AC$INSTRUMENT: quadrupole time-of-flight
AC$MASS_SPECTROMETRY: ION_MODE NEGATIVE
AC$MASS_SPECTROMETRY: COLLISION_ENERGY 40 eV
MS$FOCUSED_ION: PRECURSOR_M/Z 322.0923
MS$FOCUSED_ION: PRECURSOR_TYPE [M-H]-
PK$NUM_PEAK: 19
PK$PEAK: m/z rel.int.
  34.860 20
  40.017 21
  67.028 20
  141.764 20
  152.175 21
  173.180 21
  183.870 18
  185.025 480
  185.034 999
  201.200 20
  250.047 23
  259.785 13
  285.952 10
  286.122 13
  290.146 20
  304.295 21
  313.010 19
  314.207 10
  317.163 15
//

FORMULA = C14H12F3N5O
PRECURSOR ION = C14H11F3N5O-
FRAGMENTS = 185.034 C8H4F3N2-
GROUPS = amide, benzene ring, imidazole, pyrazole, trifluoromethyl
SMILES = Cn1cc(NC(=O)Cn2c(C(F)(F)F)nc3ccccc32)cn1
NAME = N-(1-methyl-1H-pyrazol-4-yl)-2-[2-(trifluoromethyl)-1H-1,3-benzodiazol-1-yl]acetamide
